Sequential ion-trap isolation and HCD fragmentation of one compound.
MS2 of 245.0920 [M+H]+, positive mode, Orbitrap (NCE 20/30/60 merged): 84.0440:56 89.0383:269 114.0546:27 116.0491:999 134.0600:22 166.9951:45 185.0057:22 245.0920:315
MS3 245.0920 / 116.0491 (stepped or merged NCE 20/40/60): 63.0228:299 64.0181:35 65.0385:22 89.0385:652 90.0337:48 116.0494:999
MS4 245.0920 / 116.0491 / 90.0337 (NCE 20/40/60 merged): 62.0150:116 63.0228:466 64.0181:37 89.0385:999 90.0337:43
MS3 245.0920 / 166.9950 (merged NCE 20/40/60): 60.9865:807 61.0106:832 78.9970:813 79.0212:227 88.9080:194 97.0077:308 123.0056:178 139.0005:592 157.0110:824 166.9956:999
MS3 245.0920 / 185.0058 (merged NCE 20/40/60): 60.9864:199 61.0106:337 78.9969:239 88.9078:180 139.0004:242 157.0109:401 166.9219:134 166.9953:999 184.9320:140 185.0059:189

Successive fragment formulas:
C13H13N2O3+, minus C5H7NO3 gives C8H6N+, minus C2H2 gives C6H4N+
FORMULA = C13H12N2O3
SMILES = N#Cc1cccc(CN2C(=O)CCC2C(=O)O)c1
